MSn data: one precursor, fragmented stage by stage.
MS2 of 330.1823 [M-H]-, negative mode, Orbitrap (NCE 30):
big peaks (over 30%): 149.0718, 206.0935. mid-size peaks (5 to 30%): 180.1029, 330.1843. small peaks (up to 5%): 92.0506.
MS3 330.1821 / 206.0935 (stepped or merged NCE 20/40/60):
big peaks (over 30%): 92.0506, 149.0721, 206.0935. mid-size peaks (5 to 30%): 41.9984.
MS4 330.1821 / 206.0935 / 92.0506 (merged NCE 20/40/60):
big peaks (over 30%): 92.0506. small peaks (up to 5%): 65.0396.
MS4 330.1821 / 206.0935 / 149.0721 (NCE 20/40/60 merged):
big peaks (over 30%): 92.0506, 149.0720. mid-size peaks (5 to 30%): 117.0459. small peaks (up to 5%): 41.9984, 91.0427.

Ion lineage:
C18H24N3O3-, minus C8H12O gives C10H12N3O2-, minus C4H6N2O2 gives C6H6N-
C18H24N3O3-, minus C8H12O gives C10H12N3O2-, minus C2H3NO gives C8H9N2O-
Q: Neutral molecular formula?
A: C18H25N3O3
Q: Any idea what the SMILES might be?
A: CNC(=O)c1ccc(NC(=O)CNC(=O)CCC2CCCC2)cc1
